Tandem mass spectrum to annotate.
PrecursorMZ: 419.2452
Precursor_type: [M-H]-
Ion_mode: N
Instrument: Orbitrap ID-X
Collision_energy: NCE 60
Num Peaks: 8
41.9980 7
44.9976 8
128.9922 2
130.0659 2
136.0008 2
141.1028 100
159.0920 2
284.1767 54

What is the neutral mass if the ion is [M-H]-? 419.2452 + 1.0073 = 420.2525 Da.
30 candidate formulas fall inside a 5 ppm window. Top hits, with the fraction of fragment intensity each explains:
C25H32N4O2 -0.1 ppm, 98%
C15H30F2N10O2 +0.8 ppm, 98%
C12H31F3N10O3 -1.9 ppm, 98%
C22H33FN4O3 -2.8 ppm, 98%
C13H35F2N8O3P -3.1 ppm, 99%
Fragment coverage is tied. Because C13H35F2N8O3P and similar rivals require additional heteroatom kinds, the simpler C25H32N4O2 is chosen (-0.1 ppm; RDBE 12).
Sub-formulas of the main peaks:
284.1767 C17H22N3O-, loss of C8H9NO
141.1028 C7H13N2O-, loss of C18H18N2O
41.9980 CNO-, loss of C24H31N3O; cyanate
Q: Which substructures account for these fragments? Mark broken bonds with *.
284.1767 *N1CCC(CC(=O)NCCc2c[nH]c3ccccc23)CC1
141.1028 *NC(=O)CC1CCN(*)CC1
ID: c1ccc2[nH]cc(CCNC(=O)CC3CCN(C(=O)c4[nH]c(C)c(C)c4C)CC3)c2c1  FORMULA: C25H32N4O2
